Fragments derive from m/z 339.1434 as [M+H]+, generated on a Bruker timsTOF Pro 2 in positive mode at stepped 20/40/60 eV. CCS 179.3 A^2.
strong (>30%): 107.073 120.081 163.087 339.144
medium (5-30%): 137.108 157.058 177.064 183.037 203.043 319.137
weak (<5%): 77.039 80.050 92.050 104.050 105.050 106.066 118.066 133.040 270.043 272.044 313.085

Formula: C16H17F3N4O
Groups: urea; pyridine; trifluoromethyl
Smiles: Cc1cc(NC(=O)NCCc2cccnc2C)cnc1C(F)(F)F
